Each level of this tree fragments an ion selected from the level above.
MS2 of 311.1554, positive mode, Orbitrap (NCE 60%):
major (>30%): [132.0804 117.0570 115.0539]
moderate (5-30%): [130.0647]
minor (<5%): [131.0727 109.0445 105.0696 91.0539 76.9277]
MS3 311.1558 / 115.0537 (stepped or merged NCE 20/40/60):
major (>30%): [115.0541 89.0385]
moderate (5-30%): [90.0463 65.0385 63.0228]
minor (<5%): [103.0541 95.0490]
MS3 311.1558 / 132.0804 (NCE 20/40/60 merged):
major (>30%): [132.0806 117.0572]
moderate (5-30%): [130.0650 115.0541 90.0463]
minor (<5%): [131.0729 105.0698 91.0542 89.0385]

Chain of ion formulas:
C19H20FN2O+, minus C10H13FN2O gives C9H7+
C19H20FN2O+, minus C10H10FNO gives C9H10N+
State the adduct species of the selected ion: [M+H-H2O]+
Empirical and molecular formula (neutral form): C19H21FN2O2
SMILES: CC(Cc1ccccc1F)NC(=O)NC1Cc2ccccc2C1O
